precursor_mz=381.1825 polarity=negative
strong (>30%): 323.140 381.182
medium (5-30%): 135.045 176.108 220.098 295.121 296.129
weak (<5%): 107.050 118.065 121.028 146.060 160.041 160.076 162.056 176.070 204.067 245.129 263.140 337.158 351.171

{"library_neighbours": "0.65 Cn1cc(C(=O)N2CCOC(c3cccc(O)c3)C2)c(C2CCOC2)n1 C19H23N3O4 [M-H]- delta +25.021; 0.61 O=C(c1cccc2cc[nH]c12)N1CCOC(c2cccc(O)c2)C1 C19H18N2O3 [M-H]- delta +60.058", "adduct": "[M-H]-", "formula": "C22H26N2O4", "smiles": "O=C(c1cccc(CN2CCOCC2)c1)N1CCOC(c2cccc(O)c2)C1", "instrument": "Bruker timsTOF Pro 2", "collision_energy": "40 eV", "ccs": "192.4"}
